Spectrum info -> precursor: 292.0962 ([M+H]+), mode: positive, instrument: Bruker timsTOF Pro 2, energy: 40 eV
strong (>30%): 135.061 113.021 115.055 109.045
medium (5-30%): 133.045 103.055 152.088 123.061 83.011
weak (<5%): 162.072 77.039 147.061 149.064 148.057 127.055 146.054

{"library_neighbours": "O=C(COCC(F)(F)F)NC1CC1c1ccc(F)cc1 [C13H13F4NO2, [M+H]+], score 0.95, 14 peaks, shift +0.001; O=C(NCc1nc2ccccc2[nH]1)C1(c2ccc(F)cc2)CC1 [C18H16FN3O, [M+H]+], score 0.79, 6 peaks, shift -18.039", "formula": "C13H13F4NO2", "fragments": "162.072 C10H9FN+; 152.088 C6H12F2NO+; 135.061 C9H8F+; 133.045 C9H6F+; 113.021 C3H4F3O+; 109.045 C7H6F+; 103.055 C8H7+; 83.011 C2H2F3+", "smiles": "C1(c2cccc(F)c2)CC1NC(=O)COCC(F)(F)F"}
